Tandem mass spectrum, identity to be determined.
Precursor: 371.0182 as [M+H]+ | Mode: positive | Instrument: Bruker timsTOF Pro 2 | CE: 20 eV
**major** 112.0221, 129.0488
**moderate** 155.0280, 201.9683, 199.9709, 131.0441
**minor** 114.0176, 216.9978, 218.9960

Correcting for [M+H]+, the parent compound comes out at 371.0182 - 1.0073 = 370.0109 Da.
The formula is C13H15BrN4O2S (+2.7 ppm, RDBE 8).
With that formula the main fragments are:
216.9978 C7H10BrN2O+, loss of C6H6N2OS
199.9709 C7H7BrNO+, loss of C6H9N3OS
155.0280 C6H7N2OS+, loss of C7H9BrN2O
129.0488 C5H9N2S+, loss of C8H7BrN2O2
112.0221 C5H6NS+, loss of C8H10BrN3O2
Possible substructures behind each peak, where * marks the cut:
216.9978 *NCc1cc(Br)cnc1OC
199.9709 *Cc1cc(Br)cnc1OC
155.0280 *C(=O)NC(C)c1cscn1
129.0488 *NC(C)c1cscn1
These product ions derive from COc1ncc(Br)cc1CNC(=O)NC(C)c1cscn1, molecular formula C13H15BrN4O2S.
Note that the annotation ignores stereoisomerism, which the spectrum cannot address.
